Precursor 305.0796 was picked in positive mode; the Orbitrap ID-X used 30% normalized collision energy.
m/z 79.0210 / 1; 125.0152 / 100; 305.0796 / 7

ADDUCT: [M+H]+
CANDIDATE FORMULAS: C13H21O2PS2 (+0.9 ppm), C12H14F6S (+0.9 ppm), C14H13ClN4O2 (-1.2 ppm), C13H17ClO6 (+3.1 ppm), C8H13F4N4O2P (+3.6 ppm); 35 CHNOPSFCl formulas within 5 ppm
FORMULA: C14H13ClN4O2
CLASS: Organoheterocyclic compounds > Imidazopyrimidines
SMILES: c12ncn(Cc3ccccc3Cl)c1c(=O)n(C)c(=O)n2C
NAME: 7-(2-chlorobenzyl)-1,3-dimethyl-3,7-dihydro-1H-purine-2,6-dione
